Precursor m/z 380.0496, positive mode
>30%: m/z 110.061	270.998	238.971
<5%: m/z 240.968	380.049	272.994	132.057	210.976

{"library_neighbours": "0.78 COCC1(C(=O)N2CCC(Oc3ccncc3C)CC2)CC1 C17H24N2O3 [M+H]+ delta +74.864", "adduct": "[M+H]+", "formula": "C17H18BrNO4", "precursor_ion": "C17H19BrNO4+", "fragments": "270.998 C11H12BrO3+, 238.971 C10H8BrO2+, 110.061 C6H8NO+", "name": "methyl 4-bromo-3-[(3,5-dimethyl-1,2-oxazol-4-yl)methoxy]-2-(prop-2-en-1-yl)benzoate", "smiles": "C=CCc1c(C(=O)OC)ccc(Br)c1OCc1c(C)noc1C", "instrument": "Bruker timsTOF Pro 2", "collision_energy": "20 eV", "ccs": "179.4"}
